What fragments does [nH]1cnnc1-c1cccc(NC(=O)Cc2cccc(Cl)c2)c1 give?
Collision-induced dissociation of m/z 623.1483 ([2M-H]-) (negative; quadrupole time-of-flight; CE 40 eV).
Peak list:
strong (> 30 %): [185.0460 [C9H5N4O-] / 159.0689]
medium (5–30 %): [150.9957 [C8H4ClO-]]
